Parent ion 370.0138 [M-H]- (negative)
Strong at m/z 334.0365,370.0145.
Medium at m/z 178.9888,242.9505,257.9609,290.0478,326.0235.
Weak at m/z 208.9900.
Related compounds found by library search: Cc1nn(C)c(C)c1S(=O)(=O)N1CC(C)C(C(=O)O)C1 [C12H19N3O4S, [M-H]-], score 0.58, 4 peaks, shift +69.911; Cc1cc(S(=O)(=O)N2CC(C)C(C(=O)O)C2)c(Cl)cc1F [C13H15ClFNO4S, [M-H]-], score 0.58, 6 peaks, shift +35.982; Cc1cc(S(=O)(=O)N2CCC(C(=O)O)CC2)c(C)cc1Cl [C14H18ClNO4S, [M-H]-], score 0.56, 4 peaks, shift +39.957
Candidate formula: C13H13ClF3NO4S
Give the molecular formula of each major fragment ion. 334.0365 C13H11F3NO4S-, 326.0235 C12H12ClF3NO2S-, 242.9505 C7H3ClF3O2S-
Annotation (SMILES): O=C(O)C1CCN(S(=O)(=O)c2cc(C(F)(F)F)ccc2Cl)CC1
Instrument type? Bruker timsTOF Pro 2
Collision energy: 20 eV
CCS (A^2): 177.9
